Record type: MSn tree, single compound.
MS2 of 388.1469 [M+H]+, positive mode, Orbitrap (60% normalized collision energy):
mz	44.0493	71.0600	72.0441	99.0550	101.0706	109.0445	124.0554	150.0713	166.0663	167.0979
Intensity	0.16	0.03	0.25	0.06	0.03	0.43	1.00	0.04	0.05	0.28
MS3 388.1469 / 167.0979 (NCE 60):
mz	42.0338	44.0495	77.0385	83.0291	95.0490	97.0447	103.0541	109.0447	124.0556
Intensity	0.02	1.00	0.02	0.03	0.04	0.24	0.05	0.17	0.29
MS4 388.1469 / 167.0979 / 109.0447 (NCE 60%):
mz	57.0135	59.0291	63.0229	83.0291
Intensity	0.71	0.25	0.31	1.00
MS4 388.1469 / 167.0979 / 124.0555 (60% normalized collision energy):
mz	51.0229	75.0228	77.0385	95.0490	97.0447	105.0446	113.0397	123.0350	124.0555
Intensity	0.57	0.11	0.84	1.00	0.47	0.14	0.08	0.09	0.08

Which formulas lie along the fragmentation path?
C20H20F2N3O3+, minus C11H8FNO3 gives C9H12FN2+, minus C2H6N2 gives C7H6F+
C20H20F2N3O3+, minus C11H8FNO3 gives C9H12FN2+, minus C2H5N gives C7H7FN+
Identify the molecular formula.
C20H19F2N3O3
Translate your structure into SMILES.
O=C(Cc1cccc(F)c1)NCC(=O)N1CCNC(=O)C1c1ccccc1F
